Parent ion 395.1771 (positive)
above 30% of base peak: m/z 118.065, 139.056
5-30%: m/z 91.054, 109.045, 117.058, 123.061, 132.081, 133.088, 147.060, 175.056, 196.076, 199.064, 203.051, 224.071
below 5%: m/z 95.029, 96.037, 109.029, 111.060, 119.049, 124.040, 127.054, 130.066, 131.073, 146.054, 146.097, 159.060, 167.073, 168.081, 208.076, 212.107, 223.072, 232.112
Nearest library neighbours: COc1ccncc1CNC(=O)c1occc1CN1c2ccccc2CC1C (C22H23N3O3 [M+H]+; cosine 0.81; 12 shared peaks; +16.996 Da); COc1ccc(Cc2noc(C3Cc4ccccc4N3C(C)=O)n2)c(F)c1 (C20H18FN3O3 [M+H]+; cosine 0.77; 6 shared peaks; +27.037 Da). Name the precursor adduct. [M+H]+. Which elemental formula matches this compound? C23H23FN2O3. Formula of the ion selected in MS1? C23H24FN2O3+. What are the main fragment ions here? 139.056 C8H8FO+, 132.081 C9H10N+, 118.065 C8H8N+, 109.045 C7H6F+, 91.054 C7H7+. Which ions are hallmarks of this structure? 109.045 = fluorobenzyl, 91.054 = benzyl/tropylium. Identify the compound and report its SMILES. CC1Cc2ccccc2N1Cc1ccoc1C(=O)NCc1ccc(F)c(CO)c1. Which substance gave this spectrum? N-{[4-fluoro-3-(hydroxymethyl)phenyl]methyl}-3-[(2-methyl-2,3-dihydro-1H-indol-1-yl)methyl]furan-2-carboxamide. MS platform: Bruker timsTOF Pro 2. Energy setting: 60 eV. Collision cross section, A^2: 193.9.
